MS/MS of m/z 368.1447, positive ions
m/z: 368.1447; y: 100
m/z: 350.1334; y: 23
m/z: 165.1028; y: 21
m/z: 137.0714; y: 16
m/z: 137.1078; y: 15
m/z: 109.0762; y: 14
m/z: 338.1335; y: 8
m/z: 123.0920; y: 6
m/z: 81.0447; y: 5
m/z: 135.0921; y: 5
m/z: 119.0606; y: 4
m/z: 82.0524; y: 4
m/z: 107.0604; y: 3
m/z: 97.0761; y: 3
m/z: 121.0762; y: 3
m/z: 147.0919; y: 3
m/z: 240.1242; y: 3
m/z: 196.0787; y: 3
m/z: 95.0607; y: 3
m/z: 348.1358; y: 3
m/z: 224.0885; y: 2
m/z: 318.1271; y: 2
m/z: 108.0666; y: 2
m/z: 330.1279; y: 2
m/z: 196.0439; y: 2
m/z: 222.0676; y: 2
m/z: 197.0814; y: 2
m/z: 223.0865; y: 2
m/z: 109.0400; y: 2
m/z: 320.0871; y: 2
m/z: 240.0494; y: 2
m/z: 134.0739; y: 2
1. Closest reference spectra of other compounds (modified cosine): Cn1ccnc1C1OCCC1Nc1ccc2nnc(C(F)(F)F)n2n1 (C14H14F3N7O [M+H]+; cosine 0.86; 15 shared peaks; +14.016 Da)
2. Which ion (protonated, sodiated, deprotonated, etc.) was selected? [M+H]+
3. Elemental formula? C15H16F3N7O
4. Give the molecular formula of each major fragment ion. 350.1334 C15H15F3N7+, 338.1335 C14H15F3N7+, 165.1028 C9H13N2O+, 137.1078 C8H13N2+, 137.0714 C7H9N2O+, 123.0920 C7H11N2+, 109.0762 C6H9N2+, 81.0447 C4H5N2+
5. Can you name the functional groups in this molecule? imidazole, trifluoromethyl
6. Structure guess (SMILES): FC(F)(F)c1nnc2ccc(NC3CCOC3c3nccn3CC)nn12
7. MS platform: Bruker timsTOF Pro 2
8. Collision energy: 20/40/60 eV combined
9. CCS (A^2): 177.6
